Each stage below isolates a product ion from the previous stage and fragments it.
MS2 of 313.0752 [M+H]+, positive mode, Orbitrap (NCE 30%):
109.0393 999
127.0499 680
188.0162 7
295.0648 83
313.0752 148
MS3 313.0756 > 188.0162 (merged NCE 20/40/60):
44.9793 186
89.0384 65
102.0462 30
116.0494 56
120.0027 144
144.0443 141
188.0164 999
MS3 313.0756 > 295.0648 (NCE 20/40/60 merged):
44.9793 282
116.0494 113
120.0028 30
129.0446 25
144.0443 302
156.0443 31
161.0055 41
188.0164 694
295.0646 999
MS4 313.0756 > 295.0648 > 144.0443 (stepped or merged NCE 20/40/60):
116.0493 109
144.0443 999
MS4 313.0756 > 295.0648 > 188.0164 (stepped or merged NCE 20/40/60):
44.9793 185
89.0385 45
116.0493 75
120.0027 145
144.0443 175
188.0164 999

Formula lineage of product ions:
C15H13N4O2S+ -(C5H7N3O)-> C10H6NOS+
C15H13N4O2S+ -(H2O)-> C15H11N4OS+ -(C5H5N3)-> C10H6NOS+
FORMULA	C15H12N4O2S
SMILES	Cn1ccc(C(=O)Nc2nc3c(s2)COc2ccccc2-3)n1
